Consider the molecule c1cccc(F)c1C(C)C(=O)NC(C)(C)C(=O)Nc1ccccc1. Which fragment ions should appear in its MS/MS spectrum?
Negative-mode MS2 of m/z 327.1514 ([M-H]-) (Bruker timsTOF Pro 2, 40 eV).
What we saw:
92.0509 75
123.0617 4
131.0372 4
145.0528 3
146.0613 16
160.0768 13
177.1039 100
203.0830 2
Ion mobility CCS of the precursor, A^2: 182.4
